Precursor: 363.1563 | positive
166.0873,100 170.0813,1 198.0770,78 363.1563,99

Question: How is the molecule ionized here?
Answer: [M+H]+
Question: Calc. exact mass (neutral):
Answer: 362.1478
Question: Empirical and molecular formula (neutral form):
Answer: C18H22N2O6
Question: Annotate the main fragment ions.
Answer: 198.0770 C9H12NO4+, 166.0873 C9H12NO2+
Question: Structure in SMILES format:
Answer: COc1cc(OC)cc(N2CC(C(=O)N3CCC(C(=O)O)C3)CC2=O)c1
Question: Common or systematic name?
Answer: 1-[1-(3,5-dimethoxyphenyl)-5-oxopyrrolidine-3-carbonyl]pyrrolidine-3-carboxylic acid
Question: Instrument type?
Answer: Bruker timsTOF Pro 2
Question: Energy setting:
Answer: 20 eV
Question: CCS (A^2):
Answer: 187.0
